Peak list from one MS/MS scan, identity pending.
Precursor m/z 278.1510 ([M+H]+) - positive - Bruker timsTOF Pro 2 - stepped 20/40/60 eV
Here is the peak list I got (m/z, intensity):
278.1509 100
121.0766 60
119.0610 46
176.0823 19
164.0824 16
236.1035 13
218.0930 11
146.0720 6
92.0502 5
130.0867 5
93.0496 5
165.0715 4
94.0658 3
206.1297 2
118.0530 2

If [M+H]+ is correct, the neutral compound is 278.1510 - 1.0073 = 277.1437 Da.
Formula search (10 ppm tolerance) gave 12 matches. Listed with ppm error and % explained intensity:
C14H19N3O3 +3.9 ppm, 95%
C12H21F2N3S +4.7 ppm, 41%
C12H16FN7 -5.0 ppm, 62%
C8H20N7O2P +7.6 ppm, 61%
C12H16FN7 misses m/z 218.0930; C14H19N3O3 gets it as C11H12N3O2+.
Fragment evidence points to C14H19N3O3; deviation +3.9 ppm, 7 rings plus double bonds.
Annotated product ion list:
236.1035 C11H14N3O3+, loss of propene (C3H6)
176.0823 C9H10N3O+, loss of C5H10O2
164.0824 C8H10N3O+, loss of C6H10O2
121.0766 C7H9N2+, loss of C7H11NO3
119.0610 C7H7N2+, loss of C7H13NO3
Pieces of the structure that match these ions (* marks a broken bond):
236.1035 *c1nccc(C(=O)N(CCC(=O)O)C(C)C)n1
164.0824 *c1nccc(C(=O)N(*)C(C)C)n1
121.0766 *c1ccnc(C2CC2)n1
119.0610 *c1ccnc(C2CC2)n1
Everything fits CC(C)N(CCC(=O)O)C(=O)c1ccnc(C2CC2)n1, a C14H19N3O3 molecule.
